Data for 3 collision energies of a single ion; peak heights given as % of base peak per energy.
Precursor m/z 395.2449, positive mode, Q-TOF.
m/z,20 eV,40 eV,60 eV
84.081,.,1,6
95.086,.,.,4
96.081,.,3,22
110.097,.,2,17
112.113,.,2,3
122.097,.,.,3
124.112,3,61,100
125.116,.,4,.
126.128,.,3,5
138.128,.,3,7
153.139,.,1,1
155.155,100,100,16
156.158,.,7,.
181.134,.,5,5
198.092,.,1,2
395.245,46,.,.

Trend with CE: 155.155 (C9H19N2+) dominant early, 124.112 (C8H14N+) dominant late.
{"adduct": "[M+H]+", "fragments": "155.155 C9H19N2+; 124.112 C8H14N+; 110.097 C7H12N+; 96.081 C6H10N+", "formula": "C23H30N4O2", "smiles": "CN1CCCC1C1CCCN1C(=O)NCc1ccc(Cn2ccccc2=O)cc1"}
